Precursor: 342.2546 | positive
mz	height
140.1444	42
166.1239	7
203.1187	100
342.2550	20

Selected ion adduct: [M+H]+
Chemical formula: C21H31N3O
Substructure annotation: aniline nitrogen; urea; benzene ring; pyrrolidine
Putative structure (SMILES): O=C(NCC1CCN(c2ccccc2)C1)N1CCCC1C1CCCC1
Which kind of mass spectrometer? Bruker timsTOF Pro 2
CE: 20 eV
CCS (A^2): 184.4
